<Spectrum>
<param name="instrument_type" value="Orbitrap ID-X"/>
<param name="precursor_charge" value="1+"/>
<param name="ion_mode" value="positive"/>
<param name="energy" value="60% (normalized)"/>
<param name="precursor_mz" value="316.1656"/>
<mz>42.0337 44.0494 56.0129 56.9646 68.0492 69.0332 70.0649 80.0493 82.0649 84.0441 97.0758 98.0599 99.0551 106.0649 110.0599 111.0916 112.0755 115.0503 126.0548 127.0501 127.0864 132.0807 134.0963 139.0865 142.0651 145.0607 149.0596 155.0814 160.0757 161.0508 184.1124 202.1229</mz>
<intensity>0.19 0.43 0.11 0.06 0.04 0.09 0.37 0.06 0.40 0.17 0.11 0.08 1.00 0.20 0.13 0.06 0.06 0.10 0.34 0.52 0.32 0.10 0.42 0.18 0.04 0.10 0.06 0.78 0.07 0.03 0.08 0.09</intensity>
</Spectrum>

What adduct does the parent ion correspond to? [M+H]+
Which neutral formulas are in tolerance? C17H21N3O3 (+0.1 ppm), C8H23FN7O3P (-0.3 ppm), C12H22ClN7O (+2.8 ppm), C12H24F3N3OS (-2.8 ppm), C11H22N7O2P (+3.4 ppm); 16 CHNOPSFCl formulas within 5 ppm
Write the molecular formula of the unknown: C17H21N3O3
Determine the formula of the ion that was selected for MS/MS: C17H22N3O3+
Fragment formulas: 155.0814 C7H11N2O2+, 134.0963 C9H12N+, 127.0501 C5H7N2O2+, 99.0551 C4H7N2O+, 44.0494 C2H6N+
What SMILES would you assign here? CC1Cc2ccccc2N1C(=O)CCCN1C(=O)CN(C)C1=O
